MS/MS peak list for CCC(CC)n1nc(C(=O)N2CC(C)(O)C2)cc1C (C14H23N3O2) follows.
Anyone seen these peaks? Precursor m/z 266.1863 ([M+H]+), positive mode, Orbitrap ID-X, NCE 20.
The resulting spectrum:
182.1541:100 266.1866:76[C14H24N3O2+] 197.1285:45 196.1081:17[C9H14N3O2+] 163.0755:6 179.1179:5[C10H15N2O+] 127.0501:5 109.0397:3[C5H5N2O+]
